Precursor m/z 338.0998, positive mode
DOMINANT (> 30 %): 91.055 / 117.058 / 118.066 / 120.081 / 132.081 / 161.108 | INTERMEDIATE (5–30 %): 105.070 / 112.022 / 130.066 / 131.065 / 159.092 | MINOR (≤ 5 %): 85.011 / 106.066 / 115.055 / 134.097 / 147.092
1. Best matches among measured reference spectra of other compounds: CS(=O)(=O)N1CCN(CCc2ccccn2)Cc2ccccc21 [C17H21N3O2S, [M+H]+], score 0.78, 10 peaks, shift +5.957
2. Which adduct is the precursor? [M+H]+
3. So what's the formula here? C15H19N3O2S2
4. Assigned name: 1-methanesulfonyl-4-[2-(1,2-thiazol-5-yl)ethyl]-2,3,4,5-tetrahydro-1H-1,4-benzodiazepine
5. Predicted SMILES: CS(=O)(=O)N1CCN(CCc2ccns2)Cc2ccccc21
6. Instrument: Bruker timsTOF Pro 2
7. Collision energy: 60 eV
8. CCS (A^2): 170.5
